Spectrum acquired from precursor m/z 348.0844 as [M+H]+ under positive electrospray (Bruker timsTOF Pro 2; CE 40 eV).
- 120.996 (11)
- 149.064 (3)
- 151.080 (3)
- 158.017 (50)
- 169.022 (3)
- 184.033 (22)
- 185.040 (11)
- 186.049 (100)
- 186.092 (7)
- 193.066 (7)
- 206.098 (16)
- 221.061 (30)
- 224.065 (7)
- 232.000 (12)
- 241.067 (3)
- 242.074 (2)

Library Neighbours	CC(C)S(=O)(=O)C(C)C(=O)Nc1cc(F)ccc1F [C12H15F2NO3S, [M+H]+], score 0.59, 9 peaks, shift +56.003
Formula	C15H19ClFNO3S
Fragments	232.000 C9H8ClFNOS+, 224.065 C12H12ClFN+, 206.098 C12H13FNO+, 186.092 C12H12NO+, 186.049 C9H10ClFN+, 184.033 C9H8ClFN+, 158.017 C7H6ClFN+, 120.996 C3H5O3S+
Rdbe	6
Smiles	c1(Cl)cc(F)c2c(c1)CCCN2C(=O)C(C)S(=O)(=O)C(C)C
